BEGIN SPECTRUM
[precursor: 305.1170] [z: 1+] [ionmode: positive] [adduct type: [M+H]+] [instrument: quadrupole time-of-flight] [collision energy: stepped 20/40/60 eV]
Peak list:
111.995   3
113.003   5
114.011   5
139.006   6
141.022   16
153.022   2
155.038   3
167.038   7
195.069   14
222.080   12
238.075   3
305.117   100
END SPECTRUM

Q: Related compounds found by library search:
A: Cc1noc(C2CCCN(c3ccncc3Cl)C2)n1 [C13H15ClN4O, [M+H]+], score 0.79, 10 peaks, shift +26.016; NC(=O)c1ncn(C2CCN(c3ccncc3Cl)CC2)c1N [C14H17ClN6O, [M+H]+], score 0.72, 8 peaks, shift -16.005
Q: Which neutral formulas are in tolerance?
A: C12H20N2O5S (+1.4 ppm), C15H17ClN4O (+2.1 ppm), C10H17ClF4N4 (+6.4 ppm), C8H13F5N6O (+8.6 ppm); 53 CHNOPSFCl formulas within 10 ppm
Q: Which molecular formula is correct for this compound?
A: C15H17ClN4O
Q: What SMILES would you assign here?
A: Clc1cnccc1N1CCCC(c2noc(C3CC3)n2)C1
